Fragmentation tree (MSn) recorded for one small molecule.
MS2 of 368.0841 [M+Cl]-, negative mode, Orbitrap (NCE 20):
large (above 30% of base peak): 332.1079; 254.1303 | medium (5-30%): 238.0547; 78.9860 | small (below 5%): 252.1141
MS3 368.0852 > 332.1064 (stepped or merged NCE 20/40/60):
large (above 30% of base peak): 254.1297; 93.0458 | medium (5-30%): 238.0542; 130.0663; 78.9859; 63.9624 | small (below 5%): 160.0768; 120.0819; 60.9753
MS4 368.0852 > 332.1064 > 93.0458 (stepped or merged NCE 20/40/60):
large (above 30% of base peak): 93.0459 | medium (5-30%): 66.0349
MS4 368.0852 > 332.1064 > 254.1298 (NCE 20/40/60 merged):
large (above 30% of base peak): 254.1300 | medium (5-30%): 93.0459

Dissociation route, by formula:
C16H19ClN3O3S- -(ClH)-> C16H18N3O3S- -(C11H13NO3S)-> C5H5N2-
C16H19ClN3O3S- -(ClH)-> C16H18N3O3S- -(CH2O2S)-> C15H16N3O-
Q: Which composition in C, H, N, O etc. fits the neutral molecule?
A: C16H19N3O3S
Q: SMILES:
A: Cc1ccc(C)c(N(CC(=O)Nc2cccnc2)S(C)(=O)=O)c1
